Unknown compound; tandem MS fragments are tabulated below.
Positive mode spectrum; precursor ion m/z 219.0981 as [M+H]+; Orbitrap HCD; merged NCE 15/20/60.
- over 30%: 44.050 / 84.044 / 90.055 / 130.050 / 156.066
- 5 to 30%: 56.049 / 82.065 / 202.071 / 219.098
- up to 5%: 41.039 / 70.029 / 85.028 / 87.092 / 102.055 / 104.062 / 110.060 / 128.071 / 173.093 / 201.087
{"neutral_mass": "218.0903", "precursor_ion": "C8H15N2O5+", "fragments": "90.055 C3H8NO2+, 84.044 C4H6NO+, 44.050 C2H6N+", "formula": "C8H14N2O5", "class": "Carboxylic acids and derivatives / Amino acids, peptides, and analogues", "smiles": "CC(NC(=O)CCC(N)C(=O)O)C(=O)O", "name": "Gamma-Glutamylalanine"}
